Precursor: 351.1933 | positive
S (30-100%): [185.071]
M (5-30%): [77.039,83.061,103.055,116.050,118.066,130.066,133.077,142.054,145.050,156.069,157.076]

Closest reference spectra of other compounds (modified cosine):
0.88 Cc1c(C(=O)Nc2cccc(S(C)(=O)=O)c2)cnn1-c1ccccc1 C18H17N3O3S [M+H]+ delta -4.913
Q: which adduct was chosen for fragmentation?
[M+H]+
Predicted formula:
C19H22N6O
What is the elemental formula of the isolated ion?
C19H23N6O+
Top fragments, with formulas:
185.071 C11H9N2O+; 157.076 C10H9N2+; 156.069 C10H8N2+; 145.050 C7H5N4+; 142.054 C9H6N2+; 133.077 C8H9N2+; 83.061 C4H7N2+; 77.039 C6H5+
Which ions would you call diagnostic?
77.039 = phenyl
Predicted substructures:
amide, secondary amine, benzene ring, piperazine, imidazole, pyrazole
2D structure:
Cc1c(C(=O)N2CCNCC2c2nccn2C)cnn1-c1ccccc1
Which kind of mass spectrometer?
Bruker timsTOF Pro 2
Which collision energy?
60 eV
Collision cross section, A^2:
190.2
